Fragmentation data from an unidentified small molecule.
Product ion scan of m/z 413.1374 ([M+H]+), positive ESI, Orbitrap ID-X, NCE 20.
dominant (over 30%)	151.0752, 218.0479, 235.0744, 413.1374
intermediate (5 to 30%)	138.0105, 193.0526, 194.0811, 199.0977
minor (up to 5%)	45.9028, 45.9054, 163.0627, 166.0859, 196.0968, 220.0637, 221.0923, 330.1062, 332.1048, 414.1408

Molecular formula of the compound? C21H21ClN4O3
Propose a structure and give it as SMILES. COc1ccc(CC(=O)NN=Cc2c(C)nn(-c3ccccc3)c2Cl)cc1OC
